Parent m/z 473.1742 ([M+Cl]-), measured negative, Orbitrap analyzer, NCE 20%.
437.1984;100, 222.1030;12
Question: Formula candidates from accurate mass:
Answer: C19H30N6O4S (-0.3 ppm), C24H30ClF3N2 (-0.4 ppm), C27H26N4O2 (-1.8 ppm), C20H31N4O5P (+3.6 ppm), C19H27FN6O5 (+4.8 ppm); 74 CHNOPSFCl formulas within 5 ppm
Question: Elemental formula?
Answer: C27H26N4O2
Question: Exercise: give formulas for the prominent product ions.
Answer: 437.1984 C27H25N4O2-, 222.1030 C14H12N3-
Question: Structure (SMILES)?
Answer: COCCn1cc(CC(=O)NC(c2ccccc2)c2nc3ccccc3[nH]2)c2ccccc21
